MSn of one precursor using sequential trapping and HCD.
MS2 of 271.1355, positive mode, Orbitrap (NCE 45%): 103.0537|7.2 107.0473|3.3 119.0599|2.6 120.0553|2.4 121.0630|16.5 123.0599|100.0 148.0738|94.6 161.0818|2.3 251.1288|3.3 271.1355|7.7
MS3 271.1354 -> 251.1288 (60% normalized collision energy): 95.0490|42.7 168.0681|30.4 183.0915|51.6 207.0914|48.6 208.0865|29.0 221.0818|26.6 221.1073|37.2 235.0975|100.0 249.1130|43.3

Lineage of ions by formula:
C15H16FN4+ -(FH)-> C15H15N4+
ADDUCT	[M+H]+
FORMULA	C15H15FN4
SMILES	Cc1ccc(F)c(CNc2cnc3n[nH]c(C)c3c2)c1
